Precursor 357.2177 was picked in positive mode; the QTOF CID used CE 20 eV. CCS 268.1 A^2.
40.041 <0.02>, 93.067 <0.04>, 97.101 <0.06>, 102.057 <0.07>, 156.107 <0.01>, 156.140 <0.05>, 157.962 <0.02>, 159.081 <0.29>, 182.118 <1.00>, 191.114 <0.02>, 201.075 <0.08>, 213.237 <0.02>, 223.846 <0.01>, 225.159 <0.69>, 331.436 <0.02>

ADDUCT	[M+H]+
CANDIDATE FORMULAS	C21H28N2O3 (+1.2 ppm), C18H29FN2O4 (-2.0 ppm), C19H33O4P (-3.4 ppm), C18H29F5O (-9.6 ppm); 40 CHNOPSFCl formulas within 10 ppm
FORMULA	C21H28N2O3
SMILES	C1(C2CCC2)COCCN(C(=O)NC(C)c2oc3ccccc3c2C)C1
